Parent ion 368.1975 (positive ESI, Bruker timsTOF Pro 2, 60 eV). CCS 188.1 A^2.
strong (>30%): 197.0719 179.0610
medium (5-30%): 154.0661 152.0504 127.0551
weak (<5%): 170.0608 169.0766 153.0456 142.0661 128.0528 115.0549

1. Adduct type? [M+H]+
2. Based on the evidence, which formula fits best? C21H25N3O3
3. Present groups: urea; benzene ring; pyridine; morpholine
4. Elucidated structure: CC1CN(C(=O)Nc2cccnc2-c2ccccc2)CC2(CCOC2C)O1
